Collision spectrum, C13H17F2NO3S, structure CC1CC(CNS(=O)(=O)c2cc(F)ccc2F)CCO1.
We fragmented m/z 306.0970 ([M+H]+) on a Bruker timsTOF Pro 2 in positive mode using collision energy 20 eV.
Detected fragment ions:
**over 30%** 206.009, 95.086
**5 to 30%** 306.097, 288.087, 176.982, 113.097
**up to 5%** 220.024
Ion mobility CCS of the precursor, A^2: 159.8
